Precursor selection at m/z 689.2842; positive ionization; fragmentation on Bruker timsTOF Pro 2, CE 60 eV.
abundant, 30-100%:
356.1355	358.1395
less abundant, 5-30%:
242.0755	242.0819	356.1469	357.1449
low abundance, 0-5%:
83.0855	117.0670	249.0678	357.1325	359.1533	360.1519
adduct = [2M+Na]+
formula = C20H19N3O2
groups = amide, benzene ring
smiles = CCN(C(=O)c1nn(-c2ccccc2)c(=O)c2ccccc12)C1CC1
name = N-cyclopropyl-N-ethyl-4-oxo-3-phenyl-3,4-dihydrophthalazine-1-carboxamide
